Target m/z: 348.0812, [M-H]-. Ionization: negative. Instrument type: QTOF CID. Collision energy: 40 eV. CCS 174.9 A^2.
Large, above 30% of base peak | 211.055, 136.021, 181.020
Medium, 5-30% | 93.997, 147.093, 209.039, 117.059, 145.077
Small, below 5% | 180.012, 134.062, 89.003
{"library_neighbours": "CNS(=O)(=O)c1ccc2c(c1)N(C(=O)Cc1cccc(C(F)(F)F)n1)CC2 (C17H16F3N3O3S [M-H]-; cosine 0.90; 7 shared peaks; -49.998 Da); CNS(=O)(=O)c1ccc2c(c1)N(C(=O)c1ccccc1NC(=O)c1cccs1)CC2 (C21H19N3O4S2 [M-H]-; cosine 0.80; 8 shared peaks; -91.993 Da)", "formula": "C16H16FN3O3S", "fragments": "211.055 C9H11N2O2S-, 209.039 C9H9N2O2S-, 136.021 C7H3FNO-, 117.059 C8H7N-, 93.997 CH4NO2S-", "smiles": "CNS(=O)(=O)c1ccc2c(c1)N(C(=O)Cc1ncccc1F)CC2", "name": "1-[2-(3-fluoropyridin-2-yl)acetyl]-N-methyl-2,3-dihydro-1H-indole-6-sulfonamide"}
